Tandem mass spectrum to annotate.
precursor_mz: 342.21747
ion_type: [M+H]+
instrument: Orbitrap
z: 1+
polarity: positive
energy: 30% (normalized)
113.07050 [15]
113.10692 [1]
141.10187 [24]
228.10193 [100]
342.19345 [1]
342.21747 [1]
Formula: C20H27N3O2
Groups: amide, methoxy, tertiary amine, benzene ring
Smiles: CCn1cc(-c2ccc(OC)cc2)cc1C(=O)N1CCCN(C)CC1
Name: 1-[1-ETHYL-4-(4-METHOXYPHENYL)-1H-PYRROLE-2-CARBONYL]-4-METHYL-1,4-DIAZEPANE
